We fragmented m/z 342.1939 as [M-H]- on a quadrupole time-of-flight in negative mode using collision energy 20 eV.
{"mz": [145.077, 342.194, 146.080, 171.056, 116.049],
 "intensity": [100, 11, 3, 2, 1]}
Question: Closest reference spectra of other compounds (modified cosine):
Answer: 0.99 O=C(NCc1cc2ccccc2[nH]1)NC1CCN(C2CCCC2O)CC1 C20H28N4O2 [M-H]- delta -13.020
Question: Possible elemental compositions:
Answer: C18H25N5O2 (+1.0 ppm), C12H31Cl2N7 (-1.8 ppm), C15H29ClF3N3 (+2.8 ppm), C10H26FN7O5 (+9.4 ppm); 28 CHNOPSFCl formulas within 10 ppm
Question: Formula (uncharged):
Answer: C18H25N5O2
Question: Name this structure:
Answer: 2-[4-({[(1H-indol-2-yl)methyl]carbamoyl}amino)piperidin-1-yl]-N-methylacetamide
Question: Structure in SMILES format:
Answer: CNC(=O)CN1CCC(NC(=O)NCc2cc3ccccc3[nH]2)CC1
